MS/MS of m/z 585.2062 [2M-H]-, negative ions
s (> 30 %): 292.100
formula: C15H16FNO4
instrument: Bruker timsTOF Pro 2
collision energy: 20 eV
ccs: 230.5
